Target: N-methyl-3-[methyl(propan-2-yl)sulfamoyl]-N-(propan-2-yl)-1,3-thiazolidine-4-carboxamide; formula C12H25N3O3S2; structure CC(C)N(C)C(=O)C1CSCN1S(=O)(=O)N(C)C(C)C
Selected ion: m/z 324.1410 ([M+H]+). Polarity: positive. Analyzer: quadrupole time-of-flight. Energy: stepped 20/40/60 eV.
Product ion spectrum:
251.053 (100) C8H15N2O3S2+ | 88.022 (13) C3H6NS+ | 167.979 (12) | 209.005 (6) C5H9N2O3S2+ | 181.010 (6) C4H9N2O2S2+ | 104.017 (5) C3H6NOS+
CCS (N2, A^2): 258.9
